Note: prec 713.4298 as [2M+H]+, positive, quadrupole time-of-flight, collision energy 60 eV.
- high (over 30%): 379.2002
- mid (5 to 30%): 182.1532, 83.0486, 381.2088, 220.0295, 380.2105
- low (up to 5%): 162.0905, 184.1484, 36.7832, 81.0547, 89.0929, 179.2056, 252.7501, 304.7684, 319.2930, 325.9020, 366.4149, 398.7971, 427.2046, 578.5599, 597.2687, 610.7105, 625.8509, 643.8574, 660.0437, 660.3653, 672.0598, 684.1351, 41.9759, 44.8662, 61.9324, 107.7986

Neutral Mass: 356.2100
Precursor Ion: C42H57N4O6+
Fragments: 182.1532 C11H20NO+; 162.0905 C10H12NO+; 83.0486 C5H7O+
Formula: C21H28N2O3
Rdbe: 9
Groups: urea, benzene ring
Smiles: C1CCC12CN(C(=O)NC1COc3ccccc3C1)C2C1CCOCC1
Name: N-(3,4-dihydro-2H-1-benzopyran-3-yl)-1-(oxan-4-yl)-2-azaspiro[3.3]heptane-2-carboxamide
